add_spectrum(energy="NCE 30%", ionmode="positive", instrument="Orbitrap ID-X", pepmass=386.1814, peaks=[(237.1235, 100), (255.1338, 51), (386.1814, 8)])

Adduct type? [M+H]+
Formula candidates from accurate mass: C15H27F3N3O3P (-0.2 ppm), C20H24FN5S (+1.2 ppm), C17H25F2N5OS (-1.7 ppm), C19H23N5O4 (-2.3 ppm), C13H29Cl2N7O2 (-4.8 ppm); 35 CHNOPSFCl formulas within 5 ppm
Neutral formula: C19H23N5O4
Structure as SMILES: COCCn1nc(C(=O)N2CC(=O)Nc3cnccc32)c2c1C(C)OC(C)C2
